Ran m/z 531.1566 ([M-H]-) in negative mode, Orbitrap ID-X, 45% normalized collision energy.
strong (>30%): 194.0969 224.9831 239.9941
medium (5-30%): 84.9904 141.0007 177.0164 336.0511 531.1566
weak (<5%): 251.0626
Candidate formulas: C27H27F3N2O4S (-0.9 ppm), C25H21F5N6O2 (-1.4 ppm), C20H24F4N8O3S (+2.0 ppm); 285 CHNOPSFCl formulas within 5 ppm
What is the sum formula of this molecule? C27H27F3N2O4S
Compound: SMAP-2
Structure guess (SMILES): O=S(=O)(NC1CCCC(N2c3ccccc3CCc3ccccc32)C1O)c1ccc(OC(F)(F)F)cc1
